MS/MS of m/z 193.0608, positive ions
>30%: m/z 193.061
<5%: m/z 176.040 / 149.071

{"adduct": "[M+H]+", "neutral_mass": "192.0535", "formula": "C9H8N2O3", "smiles": "Cn1c(=O)[nH]c2ccc(C(=O)O)cc21", "instrument": "Orbitrap ID-X", "collision_energy": "NCE 20"}
